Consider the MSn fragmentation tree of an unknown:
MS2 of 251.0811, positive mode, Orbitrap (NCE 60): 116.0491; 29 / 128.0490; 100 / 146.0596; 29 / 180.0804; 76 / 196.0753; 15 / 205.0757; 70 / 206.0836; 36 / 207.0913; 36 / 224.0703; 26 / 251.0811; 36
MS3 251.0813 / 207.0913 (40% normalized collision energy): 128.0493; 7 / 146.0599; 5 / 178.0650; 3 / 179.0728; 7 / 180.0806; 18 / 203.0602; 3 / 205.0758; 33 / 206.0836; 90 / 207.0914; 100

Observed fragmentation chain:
C15H11N2O2+, minus CO2 gives C14H11N2+
- The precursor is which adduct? [M+H]+
- Which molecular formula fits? C15H10N2O2
- Translate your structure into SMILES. O=C(O)c1cc(-c2cccnc2)nc2ccccc12
